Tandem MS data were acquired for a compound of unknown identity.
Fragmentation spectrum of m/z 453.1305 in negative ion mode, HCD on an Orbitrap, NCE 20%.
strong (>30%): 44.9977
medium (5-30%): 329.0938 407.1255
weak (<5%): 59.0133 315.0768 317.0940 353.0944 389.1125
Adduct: [M+HCOO]-
Formula: C21H25ClO6
Smiles: CCOc1ccc(Cc2cc(C3OC(CO)C(O)C(O)C3O)ccc2Cl)cc1
Name: Dapagliflozin
